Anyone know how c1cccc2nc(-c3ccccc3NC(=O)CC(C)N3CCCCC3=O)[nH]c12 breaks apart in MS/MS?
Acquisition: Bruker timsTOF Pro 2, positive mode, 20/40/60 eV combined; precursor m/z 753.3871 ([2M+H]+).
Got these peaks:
Peak	MZ	Relative	Ion
1	100.076	0.05	C5H10NO+
2	126.092	0.24	C7H12NO+
3	168.102	0.91	C9H14NO2+
4	210.103	0.04	C13H12N3+
5	278.128	0.03	C17H16N3O+
6	377.198	1.00	C22H25N4O2+
